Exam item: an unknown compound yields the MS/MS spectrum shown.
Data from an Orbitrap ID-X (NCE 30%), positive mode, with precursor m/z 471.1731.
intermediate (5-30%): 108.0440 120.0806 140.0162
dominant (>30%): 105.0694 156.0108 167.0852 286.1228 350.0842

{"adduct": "[M+H]+", "formula": "C28H26N2O3S", "smiles": "O=C(Nc1ccc(S(=O)(=O)NCCc2ccccc2)cc1)C(c1ccccc1)c1ccccc1"}
